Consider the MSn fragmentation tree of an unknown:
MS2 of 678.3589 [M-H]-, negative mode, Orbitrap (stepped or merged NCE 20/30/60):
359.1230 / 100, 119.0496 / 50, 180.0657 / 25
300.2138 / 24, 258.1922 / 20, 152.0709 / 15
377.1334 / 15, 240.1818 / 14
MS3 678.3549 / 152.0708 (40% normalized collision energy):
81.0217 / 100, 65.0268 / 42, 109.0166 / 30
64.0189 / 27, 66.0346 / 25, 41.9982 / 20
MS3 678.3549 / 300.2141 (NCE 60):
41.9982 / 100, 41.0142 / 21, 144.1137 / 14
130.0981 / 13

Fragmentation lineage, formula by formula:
C30H48N9O9-, minus C22H38N8O7 gives C8H10NO2-
C30H48N9O9-, minus C18H22N2O7 gives C12H26N7O2-
Suggest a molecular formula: C30H49N9O9
Common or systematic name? Thymopentin
Which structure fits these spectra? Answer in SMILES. C(N)CCCC(NC(=O)C(N)CCCN=C(N)N)C(=O)NC(CC(=O)O)C(=O)NC(C(=O)NC(Cc1ccc(O)cc1)C(=O)O)C(C)C
